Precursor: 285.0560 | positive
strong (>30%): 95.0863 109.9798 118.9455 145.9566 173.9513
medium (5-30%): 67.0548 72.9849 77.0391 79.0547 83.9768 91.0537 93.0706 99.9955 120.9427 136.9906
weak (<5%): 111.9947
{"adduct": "[M+H-H2O]+", "formula": "C13H16Cl2N2O2", "fragments": "173.9513 C6H2Cl2NO+; 145.9566 C5H2Cl2N+; 109.9798 C5HClN+; 95.0863 C7H11+; 67.0548 C5H7+", "smiles": "O=C(NCC1(O)CCCCC1)c1c(Cl)cncc1Cl", "instrument": "Bruker timsTOF Pro 2", "collision_energy": "60 eV", "ccs": "159.2"}
